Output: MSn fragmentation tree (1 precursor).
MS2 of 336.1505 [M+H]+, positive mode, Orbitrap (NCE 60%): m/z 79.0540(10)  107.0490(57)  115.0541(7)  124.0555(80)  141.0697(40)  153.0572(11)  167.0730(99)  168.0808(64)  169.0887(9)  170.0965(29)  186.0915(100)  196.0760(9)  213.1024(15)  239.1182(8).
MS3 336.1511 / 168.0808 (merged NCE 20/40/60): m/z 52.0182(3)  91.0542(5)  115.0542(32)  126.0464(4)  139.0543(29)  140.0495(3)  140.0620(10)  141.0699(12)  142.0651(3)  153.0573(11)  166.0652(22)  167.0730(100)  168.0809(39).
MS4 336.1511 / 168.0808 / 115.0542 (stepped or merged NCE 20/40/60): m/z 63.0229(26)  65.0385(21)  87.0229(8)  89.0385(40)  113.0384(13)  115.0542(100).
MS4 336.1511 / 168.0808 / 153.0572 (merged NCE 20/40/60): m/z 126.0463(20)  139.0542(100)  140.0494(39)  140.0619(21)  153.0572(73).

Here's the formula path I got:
C20H19FN3O+, minus C8H9FN2O gives C12H10N+, minus C3H3N gives C9H7+
C20H19FN3O+, minus C8H9FN2O gives C12H10N+, minus CH3 gives C11H7N+
Q: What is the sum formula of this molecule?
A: C20H18FN3O
Q: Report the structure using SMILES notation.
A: Cc1cccc(-c2cncc(C(=O)NC(C)c3ncccc3F)c2)c1
